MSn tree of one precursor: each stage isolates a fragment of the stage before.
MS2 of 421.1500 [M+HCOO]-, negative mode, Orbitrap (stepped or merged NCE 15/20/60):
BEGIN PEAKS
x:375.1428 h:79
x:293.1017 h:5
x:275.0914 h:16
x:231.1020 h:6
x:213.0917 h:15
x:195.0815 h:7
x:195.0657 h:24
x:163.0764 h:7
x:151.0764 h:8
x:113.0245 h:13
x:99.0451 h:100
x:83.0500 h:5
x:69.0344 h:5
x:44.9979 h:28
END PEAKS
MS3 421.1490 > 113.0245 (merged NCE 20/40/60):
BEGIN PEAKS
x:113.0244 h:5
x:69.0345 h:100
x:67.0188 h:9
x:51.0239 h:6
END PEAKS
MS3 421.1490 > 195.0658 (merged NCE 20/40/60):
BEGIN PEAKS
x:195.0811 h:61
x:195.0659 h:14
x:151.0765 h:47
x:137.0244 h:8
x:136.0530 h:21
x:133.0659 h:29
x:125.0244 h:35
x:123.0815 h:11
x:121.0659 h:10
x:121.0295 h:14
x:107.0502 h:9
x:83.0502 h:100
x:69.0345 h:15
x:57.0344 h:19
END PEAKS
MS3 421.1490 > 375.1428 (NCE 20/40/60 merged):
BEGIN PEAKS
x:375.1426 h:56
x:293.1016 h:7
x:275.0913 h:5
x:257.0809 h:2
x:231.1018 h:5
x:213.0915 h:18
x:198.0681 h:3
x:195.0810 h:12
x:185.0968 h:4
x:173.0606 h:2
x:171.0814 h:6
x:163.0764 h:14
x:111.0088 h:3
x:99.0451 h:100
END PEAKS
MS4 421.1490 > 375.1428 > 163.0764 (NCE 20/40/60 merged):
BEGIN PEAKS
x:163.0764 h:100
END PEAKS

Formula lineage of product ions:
C21H25O9- -(CH2O2)-> C20H23O7-
Anyone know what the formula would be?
C20H24O7
To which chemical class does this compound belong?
Fatty acid esters
Which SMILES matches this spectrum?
C=C1C(=O)CC2OC2(C)CC2OC(=O)C(=C)C2C(O)C1OC(=O)C(C)=CC
